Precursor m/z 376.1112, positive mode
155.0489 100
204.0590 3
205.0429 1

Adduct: [M+H]+
Formula: C21H17N3O2S
Smiles: O=C(NCCNC(=O)c1cccc2ccccc12)c1nc2ccccc2s1
Instrument: Orbitrap ID-X
Collision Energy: NCE 30%
